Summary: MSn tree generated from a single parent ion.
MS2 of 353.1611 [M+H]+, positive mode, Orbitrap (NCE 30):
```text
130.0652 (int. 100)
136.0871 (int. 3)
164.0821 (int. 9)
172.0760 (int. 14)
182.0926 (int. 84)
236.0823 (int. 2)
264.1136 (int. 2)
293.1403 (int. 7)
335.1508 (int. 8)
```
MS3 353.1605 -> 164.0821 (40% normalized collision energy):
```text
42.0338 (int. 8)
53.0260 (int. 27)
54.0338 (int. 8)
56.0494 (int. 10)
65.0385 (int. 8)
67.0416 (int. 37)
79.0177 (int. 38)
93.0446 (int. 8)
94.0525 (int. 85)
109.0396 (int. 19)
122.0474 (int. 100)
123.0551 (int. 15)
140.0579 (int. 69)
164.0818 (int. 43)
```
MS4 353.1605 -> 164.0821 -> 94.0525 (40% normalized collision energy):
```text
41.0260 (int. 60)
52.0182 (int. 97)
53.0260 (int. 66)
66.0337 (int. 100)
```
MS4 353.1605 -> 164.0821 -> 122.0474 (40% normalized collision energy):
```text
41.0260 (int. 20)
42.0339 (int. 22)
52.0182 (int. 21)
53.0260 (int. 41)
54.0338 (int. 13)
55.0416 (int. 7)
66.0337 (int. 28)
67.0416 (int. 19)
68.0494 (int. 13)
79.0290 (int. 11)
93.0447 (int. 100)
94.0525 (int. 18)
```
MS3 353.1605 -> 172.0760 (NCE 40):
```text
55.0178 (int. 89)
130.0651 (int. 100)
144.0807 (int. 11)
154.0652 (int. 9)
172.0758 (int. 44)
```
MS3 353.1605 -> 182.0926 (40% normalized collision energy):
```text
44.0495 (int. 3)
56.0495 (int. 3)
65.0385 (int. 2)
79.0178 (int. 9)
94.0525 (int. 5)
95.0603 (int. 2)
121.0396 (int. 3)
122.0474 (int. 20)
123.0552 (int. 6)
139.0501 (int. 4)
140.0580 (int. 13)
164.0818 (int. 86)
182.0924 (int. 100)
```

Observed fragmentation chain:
C19H21N4O3+ -(C11H11NO2)-> C8H10N3O+ -(C3H4NO)-> C5H6N2+
C19H21N4O3+ -(C11H11NO2)-> C8H10N3O+ -(C2H4N)-> C6H6N2O+
C19H21N4O3+ -(C8H11N3O2)-> C11H10NO+
C19H21N4O3+ -(C11H9NO)-> C8H12N3O2+
Suggest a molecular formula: C19H20N4O3. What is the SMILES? c1ccc2[nH]cc(CCC(=O)N3Cc4cc(C(=O)O)nn4CC3C)c2c1.
